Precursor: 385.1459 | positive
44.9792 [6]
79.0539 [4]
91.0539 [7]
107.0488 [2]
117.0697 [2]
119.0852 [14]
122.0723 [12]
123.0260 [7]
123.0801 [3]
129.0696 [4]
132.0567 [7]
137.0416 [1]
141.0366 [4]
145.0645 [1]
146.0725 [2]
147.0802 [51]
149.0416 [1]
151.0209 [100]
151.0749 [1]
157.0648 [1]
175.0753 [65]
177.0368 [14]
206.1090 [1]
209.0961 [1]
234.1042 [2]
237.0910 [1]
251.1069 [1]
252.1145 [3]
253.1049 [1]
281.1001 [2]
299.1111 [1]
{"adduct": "[M+H]+", "formula": "C22H24O4S", "class": "Phenylpropanoids and polyketides > Linear 1,3-diarylpropanoids > Chalcones and dihydrochalcones", "smiles": "CSc1ccc(C(=O)C=Cc2cc(C)c(OC(C)(C)C(=O)O)c(C)c2)cc1", "name": "Elafibranor", "instrument": "Orbitrap ID-X", "collision_energy": "NCE 60%"}
